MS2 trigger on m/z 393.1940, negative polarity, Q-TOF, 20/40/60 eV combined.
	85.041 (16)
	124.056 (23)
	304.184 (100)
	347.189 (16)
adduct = [M+HCOO]-
formula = C18H25FN4O2
precursor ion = C19H26FN4O4-
smiles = Cc1ccc(F)c(N2CCCC(NC(=O)C3CCCN3C(N)=O)C2)c1
